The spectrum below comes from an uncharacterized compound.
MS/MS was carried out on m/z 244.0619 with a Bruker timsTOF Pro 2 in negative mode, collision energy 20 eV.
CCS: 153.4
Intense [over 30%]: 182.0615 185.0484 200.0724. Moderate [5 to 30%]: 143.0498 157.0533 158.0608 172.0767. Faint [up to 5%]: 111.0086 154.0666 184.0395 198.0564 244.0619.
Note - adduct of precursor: [M-H]-. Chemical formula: C13H11NO4. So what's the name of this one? 2-(N-methylfuran-2-amido)benzoic acid. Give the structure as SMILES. CN(C(=O)c1ccco1)c1ccccc1C(=O)O.
